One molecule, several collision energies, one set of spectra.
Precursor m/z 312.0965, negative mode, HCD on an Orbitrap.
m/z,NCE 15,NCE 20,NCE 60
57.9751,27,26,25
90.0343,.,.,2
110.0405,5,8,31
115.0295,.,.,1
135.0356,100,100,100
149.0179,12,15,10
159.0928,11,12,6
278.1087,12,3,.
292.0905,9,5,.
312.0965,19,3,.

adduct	[M-H]-
fragments	159.0928 C10H11N2-, 149.0179 C7H5N2S-, 110.0405 C6H5FN-, 57.9751 CNS-
formula	C17H16FN3S
smiles	Fc1ccccc1NC(=S)NCCc1c[nH]c2ccccc12
name	1-(2-fluorophenyl)-3-[2-(1H-indol-3-yl)ethyl]thiourea
